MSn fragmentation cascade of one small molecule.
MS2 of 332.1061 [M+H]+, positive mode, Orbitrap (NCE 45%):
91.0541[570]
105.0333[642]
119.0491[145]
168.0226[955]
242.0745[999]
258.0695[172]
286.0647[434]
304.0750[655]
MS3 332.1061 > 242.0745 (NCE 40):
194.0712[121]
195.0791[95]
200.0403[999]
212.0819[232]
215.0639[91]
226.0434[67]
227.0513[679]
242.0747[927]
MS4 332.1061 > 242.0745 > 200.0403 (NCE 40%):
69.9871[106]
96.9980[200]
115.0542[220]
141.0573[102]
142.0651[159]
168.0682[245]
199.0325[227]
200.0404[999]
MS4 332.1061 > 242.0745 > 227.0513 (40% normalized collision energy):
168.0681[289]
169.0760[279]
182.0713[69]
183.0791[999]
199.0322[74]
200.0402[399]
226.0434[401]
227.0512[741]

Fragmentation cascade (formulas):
C16H18N3O3S+ -(C3H6O3)-> C13H12N3S+ -(C2H4N)-> C11H8N2S+
C16H18N3O3S+ -(C3H6O3)-> C13H12N3S+ -(CH3)-> C12H9N3S+
What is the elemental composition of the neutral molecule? C16H17N3O3S
Annotation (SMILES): CCOC(=O)c1cnc(SC)nc1NCC(=O)c1ccccc1
Library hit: ethyl 2-(methylsulfanyl)-4-[(2-oxo-2-phenylethyl)amino]-5-pyrimidinecarboxylate
